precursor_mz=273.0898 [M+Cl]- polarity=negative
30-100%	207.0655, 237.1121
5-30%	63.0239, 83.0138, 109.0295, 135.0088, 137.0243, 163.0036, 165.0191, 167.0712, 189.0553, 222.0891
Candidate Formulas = C11H20F2OS (+0.4 ppm), C13H18O4 (-0.5 ppm), C6H18N6O2S (-3.3 ppm); 5 CHNOPSFCl formulas within 5 ppm
Formula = C13H18O4
Precursor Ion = C13H18ClO4-
Fragments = 237.1121 C13H17O4-, 222.0891 C12H14O4-, 207.0655 C11H11O4-, 137.0243 C7H5O3-, 109.0295 C6H5O2-
Class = Organooxygen compounds / Carbonyl compounds
Np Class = Polyketides / Phloroglucinols
Groups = ketone, phenol, methoxy, benzene ring
Smiles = CCCC(=O)c1c(OC)cc(O)c(CC)c1O
Name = Deoxyphomalone
Reported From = Leptosphaeria etheridgei
Instrument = Orbitrap ID-X, MSn scans merged into one pseudo-MS2
Collision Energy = merged NCE 15/20/40/60
